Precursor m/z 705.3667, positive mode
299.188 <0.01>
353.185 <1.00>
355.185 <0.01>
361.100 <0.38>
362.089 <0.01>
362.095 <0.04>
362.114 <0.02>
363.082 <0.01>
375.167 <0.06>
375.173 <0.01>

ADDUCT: [2M+H]+
FORMULA: C21H24N2O3
PRECURSOR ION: C42H49N4O6+
INSTRUMENT: Bruker timsTOF Pro 2
COLLISION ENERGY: 20 eV
CCS: 267.8
